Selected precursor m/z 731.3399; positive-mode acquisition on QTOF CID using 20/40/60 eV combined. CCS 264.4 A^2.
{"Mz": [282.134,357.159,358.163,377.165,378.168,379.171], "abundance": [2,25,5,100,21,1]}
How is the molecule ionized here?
[2M+Na]+
Mass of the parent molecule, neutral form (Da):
354.1755
Neutral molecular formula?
C18H24F2N2O3
Ring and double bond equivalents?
7
